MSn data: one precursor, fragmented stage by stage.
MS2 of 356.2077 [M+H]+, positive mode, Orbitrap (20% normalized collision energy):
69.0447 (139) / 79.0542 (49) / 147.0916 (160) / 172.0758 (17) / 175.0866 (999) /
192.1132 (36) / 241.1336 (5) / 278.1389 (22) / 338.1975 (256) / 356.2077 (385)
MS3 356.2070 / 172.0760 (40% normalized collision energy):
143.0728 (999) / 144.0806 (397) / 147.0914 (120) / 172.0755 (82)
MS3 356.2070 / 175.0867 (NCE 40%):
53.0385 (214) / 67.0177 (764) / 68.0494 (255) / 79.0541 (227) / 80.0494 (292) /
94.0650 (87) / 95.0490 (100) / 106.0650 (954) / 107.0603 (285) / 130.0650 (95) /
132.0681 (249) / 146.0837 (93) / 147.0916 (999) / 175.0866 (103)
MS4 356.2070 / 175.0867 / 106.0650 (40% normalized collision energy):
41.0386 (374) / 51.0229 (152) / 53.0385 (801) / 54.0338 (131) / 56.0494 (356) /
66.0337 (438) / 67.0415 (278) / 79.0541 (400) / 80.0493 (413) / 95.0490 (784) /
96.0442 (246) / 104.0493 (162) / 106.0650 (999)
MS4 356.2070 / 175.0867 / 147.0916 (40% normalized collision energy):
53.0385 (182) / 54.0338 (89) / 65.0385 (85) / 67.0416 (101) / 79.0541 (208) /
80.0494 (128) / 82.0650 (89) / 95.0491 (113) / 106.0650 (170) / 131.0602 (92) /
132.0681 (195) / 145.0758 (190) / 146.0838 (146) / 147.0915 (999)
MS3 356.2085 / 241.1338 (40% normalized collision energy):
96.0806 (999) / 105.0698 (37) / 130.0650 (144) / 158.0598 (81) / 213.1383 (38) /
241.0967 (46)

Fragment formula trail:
C19H26N5O2+, minus C9H15N3O gives C10H11N2O+, minus C3H3NO gives C7H8N+
C19H26N5O2+, minus C9H15N3O gives C10H11N2O+, minus CO gives C9H11N2+
C19H26N5O2+, minus C4H9N3O gives C15H17N2O+
1. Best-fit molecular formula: C19H25N5O2
2. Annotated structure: Cc1nc(C2CC2)nc(C)c1C(=O)NC1CC(Cn2cccn2)CC1O
